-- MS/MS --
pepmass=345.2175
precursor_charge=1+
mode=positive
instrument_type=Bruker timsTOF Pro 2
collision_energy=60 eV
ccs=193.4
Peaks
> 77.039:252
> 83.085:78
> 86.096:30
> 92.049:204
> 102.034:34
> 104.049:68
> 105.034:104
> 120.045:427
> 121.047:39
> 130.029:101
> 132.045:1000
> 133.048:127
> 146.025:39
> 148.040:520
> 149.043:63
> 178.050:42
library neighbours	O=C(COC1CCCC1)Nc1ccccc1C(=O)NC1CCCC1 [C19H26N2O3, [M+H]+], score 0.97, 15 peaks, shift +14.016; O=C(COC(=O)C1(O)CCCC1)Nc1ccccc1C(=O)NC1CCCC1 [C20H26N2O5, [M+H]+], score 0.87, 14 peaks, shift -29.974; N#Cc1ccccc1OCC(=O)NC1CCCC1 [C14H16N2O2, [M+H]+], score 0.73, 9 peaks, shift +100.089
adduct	[M+H]+
candidate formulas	C20H28N2O3 (+0.7 ppm), C10H26F2N8O3 (+1.8 ppm), C15H28F4N2O2 (+4.5 ppm); 27 CHNOPSFCl formulas within 10 ppm
formula	C20H28N2O3
precursor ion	C20H29N2O3+
rdbe	8
groups	amide; benzene ring
name	2-[2-(cyclohexyloxy)acetamido]-N-cyclopentylbenzamide
smiles	O=C(COC1CCCCC1)Nc1ccccc1C(=O)NC1CCCC1
